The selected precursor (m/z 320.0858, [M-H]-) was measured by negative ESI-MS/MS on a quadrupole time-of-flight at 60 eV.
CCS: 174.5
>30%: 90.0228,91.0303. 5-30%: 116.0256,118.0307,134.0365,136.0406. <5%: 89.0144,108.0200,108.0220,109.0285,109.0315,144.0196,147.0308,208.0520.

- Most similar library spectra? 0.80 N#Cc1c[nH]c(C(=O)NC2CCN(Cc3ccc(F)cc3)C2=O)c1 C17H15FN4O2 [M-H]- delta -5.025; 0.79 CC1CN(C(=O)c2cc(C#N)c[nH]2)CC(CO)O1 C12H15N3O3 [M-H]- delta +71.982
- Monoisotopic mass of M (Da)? 321.0925
- Elemental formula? C15H13F2N3O3
- Label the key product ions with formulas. 208.0520 C12H6N3O-; 134.0365 C6H4N3O-; 116.0256 C6H2N3-; 91.0303 C5H3N2-; 90.0228 C5H2N2-
- Resolved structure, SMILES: COc1cccc(CNC(=O)c2cc(C#N)c[nH]2)c1OC(F)F
